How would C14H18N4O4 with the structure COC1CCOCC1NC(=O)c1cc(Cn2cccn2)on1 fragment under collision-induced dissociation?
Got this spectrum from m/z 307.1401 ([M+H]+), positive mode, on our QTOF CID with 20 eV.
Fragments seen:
81.044/0.038; 83.049/0.862; 96.045/0.097; 126.055/0.052; 150.066/0.551; 177.065/0.051; 193.072/0.084; 205.072/0.053; 207.076/0.060; 245.103/0.578; 275.114/1.000; 307.141/0.362
CCS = 172.8
